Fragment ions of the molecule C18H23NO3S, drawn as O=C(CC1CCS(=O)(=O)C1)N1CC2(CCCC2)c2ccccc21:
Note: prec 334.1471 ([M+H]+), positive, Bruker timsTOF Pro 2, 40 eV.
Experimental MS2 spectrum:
Major (>30%): 240.1391,133.0323,174.1286
Moderate (5-30%): 161.0274,106.0653,268.1706,173.1202
